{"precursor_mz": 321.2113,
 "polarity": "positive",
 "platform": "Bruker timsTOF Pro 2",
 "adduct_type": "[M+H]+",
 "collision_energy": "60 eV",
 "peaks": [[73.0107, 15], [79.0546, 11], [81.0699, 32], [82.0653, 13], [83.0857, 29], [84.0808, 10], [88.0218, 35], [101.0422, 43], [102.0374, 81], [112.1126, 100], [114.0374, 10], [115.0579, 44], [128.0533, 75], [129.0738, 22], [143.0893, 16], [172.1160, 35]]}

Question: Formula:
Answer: C17H28N4S
Question: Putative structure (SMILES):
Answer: CCC1(CC)CN(Cc2nnc(C3CC3)n2C2CC2)CCS1
